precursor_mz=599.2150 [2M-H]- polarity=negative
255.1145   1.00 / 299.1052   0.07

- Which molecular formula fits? C16H16N2O4
- Groups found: carboxylic acid, amide, benzene ring, pyridine
- Which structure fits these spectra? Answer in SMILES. O=C(Nc1ccc(C(C)(C)C(=O)O)cc1)c1cc[nH]c(=O)c1
- Which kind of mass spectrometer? Bruker timsTOF Pro 2
- CE: 40 eV
- CCS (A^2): 231.1
